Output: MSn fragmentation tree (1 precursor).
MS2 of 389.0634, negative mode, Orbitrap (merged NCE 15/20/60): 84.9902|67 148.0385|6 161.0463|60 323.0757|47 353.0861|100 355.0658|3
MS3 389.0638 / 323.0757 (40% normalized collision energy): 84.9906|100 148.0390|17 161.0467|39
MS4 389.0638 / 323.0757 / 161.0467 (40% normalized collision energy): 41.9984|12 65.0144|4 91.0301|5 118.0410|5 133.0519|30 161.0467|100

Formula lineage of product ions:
C15H13ClF3N4O3-, minus CH3ClO gives C14H10F3N4O2-, minus C7H5F3O gives C7H5N4O-
1. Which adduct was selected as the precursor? [M+Cl]-
2. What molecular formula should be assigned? C15H13F3N4O3
3. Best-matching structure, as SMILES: c1cccc(C(CO)Nc2ncnc3onc(C)c23)c1OC(F)(F)F
